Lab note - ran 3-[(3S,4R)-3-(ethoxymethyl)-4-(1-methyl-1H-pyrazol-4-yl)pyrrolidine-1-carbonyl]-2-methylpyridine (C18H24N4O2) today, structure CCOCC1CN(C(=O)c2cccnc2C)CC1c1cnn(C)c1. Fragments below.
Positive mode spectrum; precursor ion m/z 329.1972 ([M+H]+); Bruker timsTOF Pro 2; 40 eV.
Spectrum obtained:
{peak 120.0446 100 C7H6NO+ / peak 92.0496 60 C6H6N+ / peak 122.0603 49 C7H8NO+ / peak 181.1338 17 C10H17N2O+ / peak 210.1605 13 C11H20N3O+ / peak 135.0917 10 C8H11N2+ / peak 329.1973 7 C18H25N4O2+ / peak 95.0605 6 C5H7N2+ / peak 94.0649 4 C6H8N+ / peak 164.1183 4 C9H14N3+ / peak 121.0762 3 C7H9N2+ / peak 147.0920 2 C9H11N2+ / peak 162.1031 2 C9H12N3+}
